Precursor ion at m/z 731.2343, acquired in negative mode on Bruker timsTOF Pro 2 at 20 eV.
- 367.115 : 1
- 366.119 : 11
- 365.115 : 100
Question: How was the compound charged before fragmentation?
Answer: [2M-H]-
Question: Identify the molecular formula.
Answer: C15H21F3N2O3S
